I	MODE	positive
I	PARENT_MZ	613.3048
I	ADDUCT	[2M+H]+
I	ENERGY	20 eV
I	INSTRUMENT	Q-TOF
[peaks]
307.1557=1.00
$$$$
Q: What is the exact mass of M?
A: 306.1481
Q: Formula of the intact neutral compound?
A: C18H18N4O
Q: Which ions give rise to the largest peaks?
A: 307.1557 C18H19N4O+
